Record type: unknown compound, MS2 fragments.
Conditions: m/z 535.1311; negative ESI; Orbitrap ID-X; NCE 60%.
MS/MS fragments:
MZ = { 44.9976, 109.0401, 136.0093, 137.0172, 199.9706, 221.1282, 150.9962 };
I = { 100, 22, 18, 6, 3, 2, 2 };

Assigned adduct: [M+HCOO]-. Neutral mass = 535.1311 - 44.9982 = 490.1329 Da.
formula_candidates=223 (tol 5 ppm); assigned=C22H26N4O5S2; error=-3.2 ppm; rdbe=12
Fragment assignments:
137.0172 C6H5N2S-, loss of C17H22N2O7S
136.0093 C6H4N2S-, loss of C17H23N2O7S
109.0401 C5H5N2O-, loss of C18H22N2O6S2
Fragment-to-structure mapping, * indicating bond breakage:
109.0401 *c1noc(C2CC2)n1
Assigned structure C1CN(S(=O)(=O)c2cc(-c3noc(C4CC4)n3)sc2C)CCC1C(=O)NCc1ccc(C)o1; molecular formula C22H26N4O5S2.
